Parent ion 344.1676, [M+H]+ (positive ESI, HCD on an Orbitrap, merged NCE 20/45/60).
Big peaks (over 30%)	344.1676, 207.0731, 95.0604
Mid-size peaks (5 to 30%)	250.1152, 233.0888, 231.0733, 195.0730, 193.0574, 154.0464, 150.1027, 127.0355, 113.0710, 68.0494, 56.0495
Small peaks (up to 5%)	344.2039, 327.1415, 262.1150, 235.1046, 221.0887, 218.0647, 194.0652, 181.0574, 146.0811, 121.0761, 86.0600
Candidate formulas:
C10H23F2N7O2S (+0.4 ppm), C18H19F2N5 (-1.5 ppm), C17H23F2NO4 (+2.4 ppm), C11H25N3O9 (+3.6 ppm), C13H22FN7OS (+3.7 ppm); 21 CHNOPSFCl formulas within 5 ppm
State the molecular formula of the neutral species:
C18H19F2N5
The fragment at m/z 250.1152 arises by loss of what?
C5H6N2
Q: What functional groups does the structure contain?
secondary amine, benzene ring, imidazole, pyrazole, aryl fluoride
Structure, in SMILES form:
c12nc(-c3ccc(F)cc3F)cn1CC(NCc1[nH]ncc1C)CC2
